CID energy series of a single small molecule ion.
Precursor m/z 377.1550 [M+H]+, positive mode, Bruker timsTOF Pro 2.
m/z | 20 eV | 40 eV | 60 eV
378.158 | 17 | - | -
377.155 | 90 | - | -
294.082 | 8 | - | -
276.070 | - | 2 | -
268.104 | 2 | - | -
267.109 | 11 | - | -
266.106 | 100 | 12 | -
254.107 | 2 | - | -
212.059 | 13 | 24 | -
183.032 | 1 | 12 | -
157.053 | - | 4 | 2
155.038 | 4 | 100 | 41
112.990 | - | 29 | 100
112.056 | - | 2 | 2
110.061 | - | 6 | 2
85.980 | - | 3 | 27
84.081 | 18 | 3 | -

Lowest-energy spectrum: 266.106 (C13H17ClN3O+) on top. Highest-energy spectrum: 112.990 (C4H2ClN2+) on top.
Which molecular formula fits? C19H22ClFN4O. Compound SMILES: CC(C)c1ncc(Cl)c(C(=O)N2CCC(Nc3ccc(F)cc3)CC2)n1.
